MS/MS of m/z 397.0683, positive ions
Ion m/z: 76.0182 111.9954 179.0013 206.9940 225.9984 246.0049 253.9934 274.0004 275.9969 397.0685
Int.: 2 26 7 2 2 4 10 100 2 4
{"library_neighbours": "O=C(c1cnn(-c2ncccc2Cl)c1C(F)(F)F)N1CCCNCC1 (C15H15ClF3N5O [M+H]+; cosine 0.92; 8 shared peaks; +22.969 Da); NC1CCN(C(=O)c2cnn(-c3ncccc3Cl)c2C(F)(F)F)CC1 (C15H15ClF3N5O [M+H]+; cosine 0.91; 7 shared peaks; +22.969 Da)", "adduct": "[M+H]+", "candidate_formulas": "C20H13F5OS (+0.7 ppm), C17H12ClF3N4O2 (+2.4 ppm), C16H16ClF3O6 (+5.7 ppm), C22H17ClO3S (+5.9 ppm), C13H23Cl2FO6S (+8.5 ppm); 228 CHNOPSFCl formulas within 10 ppm", "formula": "C17H12ClF3N4O2", "fragments": "274.0004 C10H4ClF3N3O+, 246.0049 C9H4ClF3N3+", "smiles": "COc1ccccc1NC(=O)c1cnn(-c2ncccc2Cl)c1C(F)(F)F", "instrument": "Bruker timsTOF Pro 2", "collision_energy": "20/40/60 eV combined", "ccs": "181.2"}
